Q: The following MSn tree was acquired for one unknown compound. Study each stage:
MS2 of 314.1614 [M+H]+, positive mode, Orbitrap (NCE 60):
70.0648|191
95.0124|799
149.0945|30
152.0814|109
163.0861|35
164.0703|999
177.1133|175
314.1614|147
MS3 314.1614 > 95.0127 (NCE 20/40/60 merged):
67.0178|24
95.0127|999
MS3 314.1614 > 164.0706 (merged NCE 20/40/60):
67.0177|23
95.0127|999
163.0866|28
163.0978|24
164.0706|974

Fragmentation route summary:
C16H20N5O2+ -(C11H17N5)-> C5H3O2+
C16H20N5O2+ -(C7H10N4)-> C9H10NO2+
{"formula": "C16H19N5O2", "smiles": "CC1CN=C2C=C(N3CCN(C(=O)c4ccco4)CC3)N=CN21", "name": "1-(FURAN-2-CARBONYL)-4-{3-METHYL-2H,3H-IMIDAZO[1,2-C]PYRIMIDIN-7-YL}PIPERAZINE"}
